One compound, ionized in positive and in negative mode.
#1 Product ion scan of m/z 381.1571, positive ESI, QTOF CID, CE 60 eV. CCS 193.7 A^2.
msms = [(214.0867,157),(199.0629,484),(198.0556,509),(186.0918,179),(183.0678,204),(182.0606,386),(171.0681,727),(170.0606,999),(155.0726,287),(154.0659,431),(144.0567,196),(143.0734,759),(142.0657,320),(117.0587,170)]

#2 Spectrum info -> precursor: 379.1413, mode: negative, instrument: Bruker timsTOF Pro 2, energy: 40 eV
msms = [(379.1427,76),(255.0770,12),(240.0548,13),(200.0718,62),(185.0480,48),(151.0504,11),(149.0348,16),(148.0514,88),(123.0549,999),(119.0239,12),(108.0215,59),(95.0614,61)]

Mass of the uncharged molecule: 380.1498 from 381.1571 as [M+H]+, 380.1486 from 379.1413 as [M-H]-.
{"formula": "C20H20N4O4", "fragments": "from the [M+H]+ precursor, 198.0556 C12H8NO2+, 182.0606 C12H8NO+, 170.0606 C11H8NO+, 154.0659 C11H8N+, 143.0734 C10H9N+", "smiles": "COc1cccc(Oc2ncccc2CNC(=O)c2c(C)c(C)n[nH]c2=O)c1"}
